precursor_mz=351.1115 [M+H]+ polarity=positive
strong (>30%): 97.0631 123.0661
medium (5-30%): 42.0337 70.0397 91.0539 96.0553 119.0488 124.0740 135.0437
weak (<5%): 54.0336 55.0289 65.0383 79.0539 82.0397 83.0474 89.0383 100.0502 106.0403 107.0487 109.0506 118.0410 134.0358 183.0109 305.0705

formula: C15H18N4O4S
fragments: 123.0661 C5H7N4+, 97.0631 C4H7N3+, 96.0553 C4H6N3+
smiles: CCOC(=O)c1cc(S(=O)(=O)N2CCn3cnnc3C2)ccc1C
instrument: Orbitrap ID-X
collision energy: NCE 60%
